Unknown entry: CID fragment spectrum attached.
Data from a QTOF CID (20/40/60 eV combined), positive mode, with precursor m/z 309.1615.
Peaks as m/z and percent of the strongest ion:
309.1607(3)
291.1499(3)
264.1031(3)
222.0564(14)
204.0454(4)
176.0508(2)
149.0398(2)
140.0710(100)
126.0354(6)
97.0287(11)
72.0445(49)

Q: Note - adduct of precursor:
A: [M+H]+
Q: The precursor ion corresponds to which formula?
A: C16H22FN2O3+
Q: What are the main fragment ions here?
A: 291.1499 C16H20FN2O2+, 222.0564 C11H9FNO3+, 204.0454 C11H7FNO2+, 140.0710 C7H10NO2+, 126.0354 C6H5FNO+, 97.0287 C5H5O2+, 72.0445 C3H6NO+
Q: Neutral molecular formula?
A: C16H21FN2O3
Q: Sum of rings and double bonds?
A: 7
Q: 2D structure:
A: c1cc(NC(=O)C2(C(=O)N(C)C)CC2)c(F)cc1OC(C)C
